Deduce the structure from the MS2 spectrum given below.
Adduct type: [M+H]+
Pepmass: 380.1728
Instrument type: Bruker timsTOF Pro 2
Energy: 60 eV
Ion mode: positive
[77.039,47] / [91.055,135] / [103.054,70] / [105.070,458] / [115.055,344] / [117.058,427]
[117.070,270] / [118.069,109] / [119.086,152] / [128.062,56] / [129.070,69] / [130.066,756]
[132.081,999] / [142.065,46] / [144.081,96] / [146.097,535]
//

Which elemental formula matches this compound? C20H21N5O3
Which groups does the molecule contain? amide; methoxy; benzene ring
Annotated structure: C1Cc2ccccc2CN1C(=O)Cn1nnc(-c2ccc(OC)c(OC)c2)n1
